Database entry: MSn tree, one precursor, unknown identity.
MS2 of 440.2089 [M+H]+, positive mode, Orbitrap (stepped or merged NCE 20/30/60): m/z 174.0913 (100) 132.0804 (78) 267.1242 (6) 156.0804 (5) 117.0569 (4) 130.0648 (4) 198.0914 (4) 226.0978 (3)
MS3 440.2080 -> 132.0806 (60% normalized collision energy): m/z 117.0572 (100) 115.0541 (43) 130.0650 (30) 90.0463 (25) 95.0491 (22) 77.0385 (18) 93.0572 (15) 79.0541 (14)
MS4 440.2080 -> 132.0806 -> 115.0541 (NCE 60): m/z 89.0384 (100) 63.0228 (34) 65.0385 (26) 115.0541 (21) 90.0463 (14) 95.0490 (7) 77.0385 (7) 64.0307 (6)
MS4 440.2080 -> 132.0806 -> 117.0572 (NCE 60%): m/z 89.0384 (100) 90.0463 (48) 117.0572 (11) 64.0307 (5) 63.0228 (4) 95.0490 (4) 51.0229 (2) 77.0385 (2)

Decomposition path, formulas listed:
C26H26N5O2+ -(C17H16N4O2)-> C9H10N+ -(H3N)-> C9H7+
C26H26N5O2+ -(C17H16N4O2)-> C9H10N+ -(CH3)-> C8H7N+
1. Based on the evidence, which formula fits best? C26H25N5O2
2. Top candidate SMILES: c1(C(=O)NC2CCN(C(C)=O)c3ccccc32)cc(-c2ccccc2)nc2c1c(C)nn2C
